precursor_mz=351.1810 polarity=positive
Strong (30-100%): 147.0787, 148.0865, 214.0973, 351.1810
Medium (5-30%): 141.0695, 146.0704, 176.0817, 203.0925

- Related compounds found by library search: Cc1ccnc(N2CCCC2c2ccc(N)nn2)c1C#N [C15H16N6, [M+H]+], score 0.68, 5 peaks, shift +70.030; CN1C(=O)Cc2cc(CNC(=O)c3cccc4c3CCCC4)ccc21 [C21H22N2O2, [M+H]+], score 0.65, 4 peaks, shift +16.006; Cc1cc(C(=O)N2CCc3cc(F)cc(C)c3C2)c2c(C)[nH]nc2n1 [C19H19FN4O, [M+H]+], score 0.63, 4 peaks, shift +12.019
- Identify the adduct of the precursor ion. [M+H]+
- Which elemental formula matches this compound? C20H22N4O2
- formula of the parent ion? C20H23N4O2+
- Calculate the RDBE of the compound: 12
- What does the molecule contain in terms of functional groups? amide, alcohol, benzene ring, pyridine, pyrrolidine, pyrazole
- Proposed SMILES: Cc1cc(C(=O)N2CCC(CO)(c3ccccc3)C2)c2c(C)[nH]nc2n1
- Instrument: Orbitrap ID-X
- Collision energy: NCE 45
